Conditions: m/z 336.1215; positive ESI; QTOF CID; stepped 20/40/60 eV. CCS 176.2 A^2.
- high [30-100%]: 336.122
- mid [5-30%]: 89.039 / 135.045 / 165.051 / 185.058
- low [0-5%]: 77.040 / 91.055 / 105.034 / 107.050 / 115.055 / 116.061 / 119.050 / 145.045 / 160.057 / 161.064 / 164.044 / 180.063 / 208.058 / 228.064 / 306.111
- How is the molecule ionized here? [M+H]+
- Anyone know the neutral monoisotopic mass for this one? 335.1133
- What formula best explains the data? C18H16F3NO2
- Can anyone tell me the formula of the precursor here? C18H17F3NO2+
- Annotated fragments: 185.058 C10H8F3+, 165.051 C10H7F2+, 135.045 C8H7O2+
- What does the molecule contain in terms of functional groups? amide; alcohol; benzene ring; trifluoromethyl
- Annotated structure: c1(C(=O)N2CCc3c(cccc3C(F)(F)F)C2)cccc(CO)c1
